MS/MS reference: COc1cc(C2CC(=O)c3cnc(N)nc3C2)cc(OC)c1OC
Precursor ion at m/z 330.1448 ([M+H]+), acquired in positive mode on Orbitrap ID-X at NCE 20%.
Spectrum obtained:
tall (>30%): 330.145 [C17H20N3O4+] | medium (5-30%): 110.071 [C5H8N3+] / 162.066 [C8H8N3O+] / 221.081 [C12H13O4+] | short (<5%): 134.071 [C7H8N3+] / 136.051 [C6H6N3O+]
